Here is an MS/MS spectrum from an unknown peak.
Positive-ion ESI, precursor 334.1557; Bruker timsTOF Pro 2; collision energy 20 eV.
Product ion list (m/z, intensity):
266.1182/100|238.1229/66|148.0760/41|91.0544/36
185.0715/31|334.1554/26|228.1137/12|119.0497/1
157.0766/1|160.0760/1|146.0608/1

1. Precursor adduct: [M+H]+
2. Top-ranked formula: C20H19N3O2
3. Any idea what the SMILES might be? O=C(c1ccc(Cn2cccn2)cc1)N1CCOc2ccccc2C1
